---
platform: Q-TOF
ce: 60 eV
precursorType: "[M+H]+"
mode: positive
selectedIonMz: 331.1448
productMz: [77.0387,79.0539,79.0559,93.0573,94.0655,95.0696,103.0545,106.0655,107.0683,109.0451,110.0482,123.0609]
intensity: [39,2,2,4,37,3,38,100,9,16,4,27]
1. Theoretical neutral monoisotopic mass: 330.1380
2. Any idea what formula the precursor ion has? C18H20FN2O3+
3. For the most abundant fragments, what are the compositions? 106.0655 C7H8N+; 103.0545 C8H7+; 77.0387 C6H5+
4. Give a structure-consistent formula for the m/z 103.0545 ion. C8H7+
5. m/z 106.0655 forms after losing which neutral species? C11H12FNO3
6. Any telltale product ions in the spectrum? 109.0451 = fluorobenzyl; 77.0387 = phenyl
7. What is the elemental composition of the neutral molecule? C18H19FN2O3
8. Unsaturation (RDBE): 10
9. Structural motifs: amide; methoxy; carbamate; benzene ring; aryl fluoride
10. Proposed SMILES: c1cc(NC(=O)CCc2cccc(F)c2)ccc1CNC(=O)OC
